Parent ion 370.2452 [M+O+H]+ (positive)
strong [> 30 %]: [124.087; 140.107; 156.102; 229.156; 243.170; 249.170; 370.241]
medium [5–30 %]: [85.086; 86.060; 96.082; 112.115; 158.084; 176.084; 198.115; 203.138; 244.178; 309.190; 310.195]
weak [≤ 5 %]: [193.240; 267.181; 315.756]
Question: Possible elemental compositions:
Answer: C17H31N5O3 (+0.9 ppm), C15H36N3O4P (-3.8 ppm), C17H34ClF2N3 (+5.9 ppm); 16 CHNOPSFCl formulas within 10 ppm
Question: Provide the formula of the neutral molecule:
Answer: C17H31N5O3
Question: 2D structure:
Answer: CCn1c(C)nnc1CN1CC(COCC(=O)N(C)C)OC(C)(C)C1
Question: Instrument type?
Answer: Bruker timsTOF Pro 2
Question: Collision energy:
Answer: 20/40/60 eV combined
Question: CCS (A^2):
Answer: 189.8
